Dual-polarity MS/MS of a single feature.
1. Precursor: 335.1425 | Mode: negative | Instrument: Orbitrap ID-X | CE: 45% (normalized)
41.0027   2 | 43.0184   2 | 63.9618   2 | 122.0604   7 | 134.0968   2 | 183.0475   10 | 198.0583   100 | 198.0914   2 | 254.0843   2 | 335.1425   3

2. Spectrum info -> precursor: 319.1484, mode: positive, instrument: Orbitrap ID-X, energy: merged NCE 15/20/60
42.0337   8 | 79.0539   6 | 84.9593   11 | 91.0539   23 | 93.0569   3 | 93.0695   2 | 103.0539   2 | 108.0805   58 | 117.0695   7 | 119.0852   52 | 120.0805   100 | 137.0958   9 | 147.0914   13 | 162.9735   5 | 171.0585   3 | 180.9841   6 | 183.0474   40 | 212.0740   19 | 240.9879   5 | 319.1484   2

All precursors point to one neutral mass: 336.1498 from 335.1425 as [M-H]-, 336.1517 from 319.1484 as [M+H-H2O]+.
1. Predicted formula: C17H24N2O3S
2. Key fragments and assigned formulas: from the [M-H]- precursor, 198.0583 C9H12NO2S-; 183.0475 C9H11O2S-; 122.0604 C7H8NO-
3. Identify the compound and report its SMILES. Cc1cc(C)c(S(=O)(=O)NCCC(O)c2cccn2C)cc1C
